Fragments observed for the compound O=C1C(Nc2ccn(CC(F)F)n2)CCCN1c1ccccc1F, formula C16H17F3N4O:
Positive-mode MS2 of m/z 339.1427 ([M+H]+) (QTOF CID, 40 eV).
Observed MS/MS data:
peaks:
  321.132: 0.02  # C16H16F3N4+
  200.100: 0.13
  164.088: 1.00
  158.053: 0.06
  148.068: 0.07  # C5H8F2N3+
  122.041: 0.05  # C7H5FN+
